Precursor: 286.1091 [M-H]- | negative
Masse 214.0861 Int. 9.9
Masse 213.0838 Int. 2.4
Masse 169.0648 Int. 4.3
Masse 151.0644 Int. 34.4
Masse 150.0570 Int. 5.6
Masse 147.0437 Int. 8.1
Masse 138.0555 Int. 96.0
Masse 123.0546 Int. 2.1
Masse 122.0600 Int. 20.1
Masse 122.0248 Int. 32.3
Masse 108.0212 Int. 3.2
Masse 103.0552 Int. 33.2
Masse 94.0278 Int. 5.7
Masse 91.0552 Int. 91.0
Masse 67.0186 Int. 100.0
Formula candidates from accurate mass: C7H19FN5O4P (+1.8 ppm), C16H17NO4 (+2.2 ppm), C8H22ClN5O2S (-6.6 ppm), C17H18FNS (+6.9 ppm), C9H22FN3O2S2 (+9.2 ppm); 30 CHNOPSFCl formulas within 10 ppm
So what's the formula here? C16H17NO4
What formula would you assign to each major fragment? 138.0555 C7H8NO2-; 91.0552 C7H7-; 67.0186 C4H3O-
Name: 2-[N-ethyl-1-(furan-3-yl)formamido]-3-phenylpropanoic acid
Suggested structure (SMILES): CCN(C(=O)c1ccoc1)C(Cc1ccccc1)C(=O)O
Which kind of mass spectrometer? Bruker timsTOF Pro 2
CE: 40 eV
CCS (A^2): 165.7
